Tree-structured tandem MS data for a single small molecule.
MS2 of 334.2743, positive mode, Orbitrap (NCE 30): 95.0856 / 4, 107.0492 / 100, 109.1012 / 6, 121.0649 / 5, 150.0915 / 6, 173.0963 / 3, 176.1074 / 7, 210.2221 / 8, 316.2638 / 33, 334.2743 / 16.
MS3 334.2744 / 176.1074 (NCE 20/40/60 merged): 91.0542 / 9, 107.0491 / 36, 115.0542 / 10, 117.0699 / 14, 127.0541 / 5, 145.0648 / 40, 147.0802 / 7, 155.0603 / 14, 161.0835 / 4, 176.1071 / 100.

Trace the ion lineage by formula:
C21H36NO2+, minus C10H22O gives C11H14NO+
Which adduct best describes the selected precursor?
[M+H]+
Proposed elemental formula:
C21H35NO2
Class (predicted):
Benzenoids > Benzene and substituted derivatives > Phenethylamines
NP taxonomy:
Alkaloids; Peptide alkaloids
Canonical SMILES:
CCC(C)CC(C)C=CCCC(O)C(Cc1ccc(O)cc1)NC
Which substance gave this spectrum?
4-[(E)-3-Hydroxy-8,10-dimethyl-2-(methylamino)dodec-6-enyl]phenol
Genus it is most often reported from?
Pseudallescheria
